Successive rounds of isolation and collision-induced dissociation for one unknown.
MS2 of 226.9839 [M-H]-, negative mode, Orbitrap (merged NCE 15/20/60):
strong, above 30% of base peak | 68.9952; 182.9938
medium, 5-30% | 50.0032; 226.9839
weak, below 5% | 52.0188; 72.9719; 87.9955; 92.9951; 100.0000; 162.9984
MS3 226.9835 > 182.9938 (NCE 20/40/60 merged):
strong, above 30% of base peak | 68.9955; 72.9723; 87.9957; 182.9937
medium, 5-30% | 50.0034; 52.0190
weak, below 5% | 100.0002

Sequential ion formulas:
C6H3ClF3N2O2- -(CO2)-> C5H3ClF3N2-
1. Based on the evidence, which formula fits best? C6H4ClF3N2O2
2. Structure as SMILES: Cn1nc(C(=O)O)c(Cl)c1C(F)(F)F
